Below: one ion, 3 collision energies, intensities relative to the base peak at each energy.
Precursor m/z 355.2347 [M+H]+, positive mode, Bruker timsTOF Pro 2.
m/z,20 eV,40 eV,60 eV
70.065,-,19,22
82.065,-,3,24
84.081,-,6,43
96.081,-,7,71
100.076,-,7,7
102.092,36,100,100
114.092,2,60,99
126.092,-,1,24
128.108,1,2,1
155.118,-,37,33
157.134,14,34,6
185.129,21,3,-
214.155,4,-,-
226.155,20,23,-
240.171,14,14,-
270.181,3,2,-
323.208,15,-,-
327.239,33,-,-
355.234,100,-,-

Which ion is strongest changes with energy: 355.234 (C17H31N4O4+) at the low end, 102.092 (C5H12NO+) at the high end.
Q: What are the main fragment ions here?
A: 327.239 C16H31N4O3+; 323.208 C16H27N4O3+; 240.171 C12H22N3O2+; 226.155 C11H20N3O2+; 185.129 C9H17N2O2+; 157.134 C8H17N2O+; 155.118 C8H15N2O+; 126.092 C7H12NO+
Q: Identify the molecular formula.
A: C17H30N4O4
Q: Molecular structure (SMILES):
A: C(C(=O)N1CCCC(NC(C)=O)C1)N1CCCN(CCOC)C(=O)C1
